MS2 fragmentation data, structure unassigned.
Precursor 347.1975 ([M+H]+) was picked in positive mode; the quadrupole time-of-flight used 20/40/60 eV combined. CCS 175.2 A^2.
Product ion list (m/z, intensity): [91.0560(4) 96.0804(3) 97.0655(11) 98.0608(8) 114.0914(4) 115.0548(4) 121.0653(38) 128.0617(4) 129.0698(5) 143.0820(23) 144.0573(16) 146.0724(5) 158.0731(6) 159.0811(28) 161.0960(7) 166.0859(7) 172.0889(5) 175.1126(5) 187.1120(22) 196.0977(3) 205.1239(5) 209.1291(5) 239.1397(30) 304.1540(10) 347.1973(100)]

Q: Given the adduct [M+H]+, what is the neutral mass? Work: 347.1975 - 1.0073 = 346.1902 Da.
Got 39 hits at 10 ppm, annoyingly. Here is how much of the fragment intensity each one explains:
C19H26N2O4 +2.8 ppm, 98%
C17H23FN6O -4.4 ppm, 93%
C12H23FN8O3 +7.2 ppm, 86%
C14H24F2N6O2 -7.7 ppm, 84%
The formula C19H26N2O4 best accounts for the observed fragments, at +2.8 ppm and RDBE 8.
What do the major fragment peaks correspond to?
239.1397 C12H19N2O3+, loss of C7H8O
187.1120 C13H15O+, loss of C6H12N2O3
159.0811 C11H11O+, loss of C8H16N2O3
143.0820 C6H11N2O2+, loss of C13H16O2
121.0653 C8H9O+, loss of C11H18N2O3
Product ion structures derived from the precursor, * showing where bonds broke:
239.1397 *C1(CNC(=O)C2CC(=O)N(C)C2)CCOCC1
159.0811 *c1ccc(C2(*)CCOCC2)cc1
143.0820 *NC(=O)C1CC(=O)N(C)C1
Hence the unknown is COc1ccc(C2(CNC(=O)C3CC(=O)N(C)C3)CCOCC2)cc1, corresponding to C19H26N2O4.
